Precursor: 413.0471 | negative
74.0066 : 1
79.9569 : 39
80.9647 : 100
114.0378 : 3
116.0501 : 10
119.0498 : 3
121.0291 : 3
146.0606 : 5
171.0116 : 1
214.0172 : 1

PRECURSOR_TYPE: [M-H]-. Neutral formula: C16H18N2O7S2. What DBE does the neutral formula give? 9. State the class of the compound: Organic acids and derivatives > Carboxylic acids and derivatives > Amino acids, peptides, and analogues. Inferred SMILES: C1(NC(=O)C(c2ccccc2)S(=O)(=O)O)C(=O)N2C1SC(C)(C)C2C(=O)O. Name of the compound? Sulbenicillin. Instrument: Orbitrap ID-X. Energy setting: NCE 60.
